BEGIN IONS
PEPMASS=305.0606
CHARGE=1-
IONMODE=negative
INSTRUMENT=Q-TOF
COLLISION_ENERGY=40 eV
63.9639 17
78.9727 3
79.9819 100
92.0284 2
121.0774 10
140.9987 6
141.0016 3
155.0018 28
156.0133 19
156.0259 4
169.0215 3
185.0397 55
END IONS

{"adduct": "[M-H]-", "neutral_mass": "306.0674", "precursor_ion": "C14H13N2O4S-", "fragments": "185.0397 C7H9N2O2S-; 156.0133 C6H6NO2S-; 121.0774 C7H9N2-; 79.9819 H2NO2S-; 63.9639 O2S-", "formula": "C14H14N2O4S", "rdbe": "9", "groups": "carboxylic acid; sulfonamide; benzene ring; pyridine", "name": "3-{[1-(pyridin-2-yl)ethyl]sulfamoyl}benzoic acid", "smiles": "CC(NS(=O)(=O)c1cccc(C(=O)O)c1)c1ccccn1"}
